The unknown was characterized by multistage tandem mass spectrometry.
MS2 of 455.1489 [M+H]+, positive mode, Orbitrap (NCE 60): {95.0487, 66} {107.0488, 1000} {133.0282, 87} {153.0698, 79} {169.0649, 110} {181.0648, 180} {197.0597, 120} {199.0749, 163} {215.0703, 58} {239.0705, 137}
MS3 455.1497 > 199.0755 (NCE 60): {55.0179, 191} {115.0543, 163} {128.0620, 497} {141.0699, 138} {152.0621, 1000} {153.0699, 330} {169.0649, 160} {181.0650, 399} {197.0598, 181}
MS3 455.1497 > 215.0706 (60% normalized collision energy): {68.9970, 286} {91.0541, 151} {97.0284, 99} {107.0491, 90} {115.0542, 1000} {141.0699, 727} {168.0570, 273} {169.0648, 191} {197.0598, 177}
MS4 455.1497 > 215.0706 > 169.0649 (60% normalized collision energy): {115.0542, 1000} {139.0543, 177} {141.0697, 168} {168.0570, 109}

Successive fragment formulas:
C28H23O6+ -(C15H12O4)-> C13H11O2+
C28H23O6+ -(C15H12O3)-> C13H11O3+ -(CH2O2)-> C12H9O+
Formula: C28H22O6. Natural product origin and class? Shikimates and Phenylpropanoids / Stilbenoids / Oligomeric stibenes. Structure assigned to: Epsilon-viniferin. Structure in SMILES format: Oc1ccc(C=Cc2cc(O)cc3c2C(c2cc(O)cc(O)c2)C(c2ccc(O)cc2)O3)cc1. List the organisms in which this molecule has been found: Vitis vinifera, Gnetum parvifolium, Vitis heyneana, Gnetum latifolium and 39 more.
